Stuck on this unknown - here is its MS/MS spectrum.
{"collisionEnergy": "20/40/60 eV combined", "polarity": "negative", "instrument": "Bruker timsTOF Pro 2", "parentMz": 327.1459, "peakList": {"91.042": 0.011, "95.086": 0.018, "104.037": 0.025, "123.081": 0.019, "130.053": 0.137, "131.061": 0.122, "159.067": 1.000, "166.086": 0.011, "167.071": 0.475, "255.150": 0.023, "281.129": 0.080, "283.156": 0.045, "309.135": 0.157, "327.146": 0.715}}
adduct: [M-H]-
neutral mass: 328.1535
precursor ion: C17H19N4O3-
fragments: 309.135 C17H17N4O2-, 167.071 C9H11O3-, 159.067 C8H7N4-
neutral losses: H2O (water) to 309.135
formula: C17H20N4O3
rdbe: 10
groups: carboxylic acid; amide; benzene ring
smiles: O=C(CC1(C(=O)O)CCCCC1)Nc1cccc(-n2ccnn2)c1
name: 1-({[3-(1H-1,2,3-triazol-1-yl)phenyl]carbamoyl}methyl)cyclohexane-1-carboxylic acid
